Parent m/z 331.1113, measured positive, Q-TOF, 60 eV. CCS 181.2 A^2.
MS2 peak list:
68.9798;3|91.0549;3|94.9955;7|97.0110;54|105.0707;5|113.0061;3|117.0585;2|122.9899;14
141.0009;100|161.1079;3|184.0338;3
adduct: [M+H]+
neutral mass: 330.1038
fragments: 141.0009 C6H5O2S+; 122.9899 C6H3OS+; 105.0707 C8H9+; 97.0110 C5H5S+; 94.9955 C5H3S+
formula: C17H18N2O3S
smiles: Cc1cccc(C2C(=O)NCCN2Cc2csc(C(=O)O)c2)c1
name: 4-{[2-(3-methylphenyl)-3-oxopiperazin-1-yl]methyl}thiophene-2-carboxylic acid
